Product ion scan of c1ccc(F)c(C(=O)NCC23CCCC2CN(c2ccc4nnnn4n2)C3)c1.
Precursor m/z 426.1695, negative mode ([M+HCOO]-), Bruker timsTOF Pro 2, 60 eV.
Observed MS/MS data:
msms <- data.frame(mz = c(95.030, 180.033, 182.049, 75.024, 128.031, 253.133, 132.045, 155.038, 254.137, 169.040, 185.059, 173.027),
  intensity = c(100, 34, 34, 29, 14, 13, 7, 7, 7, 6, 4, 4))
